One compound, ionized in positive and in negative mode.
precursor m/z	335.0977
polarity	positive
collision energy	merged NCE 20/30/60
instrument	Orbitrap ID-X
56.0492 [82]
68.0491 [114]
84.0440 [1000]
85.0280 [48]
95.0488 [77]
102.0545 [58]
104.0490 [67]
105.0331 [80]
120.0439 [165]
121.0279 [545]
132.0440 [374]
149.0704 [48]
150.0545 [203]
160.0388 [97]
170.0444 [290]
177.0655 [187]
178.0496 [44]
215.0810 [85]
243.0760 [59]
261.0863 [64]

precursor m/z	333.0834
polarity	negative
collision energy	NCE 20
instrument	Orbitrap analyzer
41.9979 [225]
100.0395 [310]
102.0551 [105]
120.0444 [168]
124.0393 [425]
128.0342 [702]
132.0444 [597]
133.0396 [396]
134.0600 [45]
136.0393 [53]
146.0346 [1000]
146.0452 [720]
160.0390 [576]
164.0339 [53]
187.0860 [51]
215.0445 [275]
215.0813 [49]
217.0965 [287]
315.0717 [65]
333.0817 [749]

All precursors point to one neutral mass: 334.0904 from 335.0977 as [M+H]+, 334.0907 from 333.0834 as [M-H]-.
Formula: C14H14N4O6
Fragments: from the [M-H]- precursor, 146.0452 C5H8NO4-; 146.0346 C7H4N3O-; 128.0342 C5H6NO3-; 124.0393 C6H6NO2-; 100.0395 C4H6NO2-
Smiles: O=C(O)CCC(NC(=O)Cn1nnc2ccccc2c1=O)C(=O)O
